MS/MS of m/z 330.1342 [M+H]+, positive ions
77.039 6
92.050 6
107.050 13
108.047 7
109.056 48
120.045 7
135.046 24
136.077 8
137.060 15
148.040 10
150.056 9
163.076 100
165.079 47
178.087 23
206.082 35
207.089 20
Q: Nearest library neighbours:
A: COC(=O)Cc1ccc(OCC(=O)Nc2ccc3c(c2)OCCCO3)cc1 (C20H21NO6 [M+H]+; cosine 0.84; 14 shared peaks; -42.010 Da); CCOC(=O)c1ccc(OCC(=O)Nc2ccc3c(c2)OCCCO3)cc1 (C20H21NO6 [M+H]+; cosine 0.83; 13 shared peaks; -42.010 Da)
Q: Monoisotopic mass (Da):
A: 329.1263
Q: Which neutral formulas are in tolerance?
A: C18H19NO5 (+1.8 ppm), C16H24FNOS2 (-4.3 ppm), C12H21F2NO7 (-5.1 ppm), C12H24ClNO7 (+8.5 ppm), C22H19NS (+9.4 ppm); 48 CHNOPSFCl formulas within 10 ppm
Q: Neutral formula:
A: C18H19NO5
Q: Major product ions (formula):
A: 206.082 C11H12NO3+, 165.079 C9H11NO2+, 135.046 C8H7O2+
Q: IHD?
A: 10
Q: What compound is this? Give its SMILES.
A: COc1ccc(OCC(=O)Nc2ccc3c(c2)OCCCO3)cc1
Q: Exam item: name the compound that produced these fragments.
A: N-(3,4-dihydro-2H-1,5-benzodioxepin-7-yl)-2-(4-methoxyphenoxy)acetamide
Q: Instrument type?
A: Bruker timsTOF Pro 2
Q: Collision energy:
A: 40 eV
Q: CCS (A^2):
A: 185.4
